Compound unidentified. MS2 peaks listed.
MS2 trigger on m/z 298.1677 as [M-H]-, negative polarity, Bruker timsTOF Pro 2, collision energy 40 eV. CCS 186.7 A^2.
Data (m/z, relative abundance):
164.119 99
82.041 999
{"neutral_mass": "299.1746", "fragments": "164.119 C9H14N3-, 82.041 C3H4N3-", "formula": "C16H21N5O", "smiles": "O=C(NCc1ccncc1)Nc1ccnn1C1CCCCC1", "name": "3-(1-cyclohexyl-1H-pyrazol-5-yl)-1-[(pyridin-4-yl)methyl]urea"}
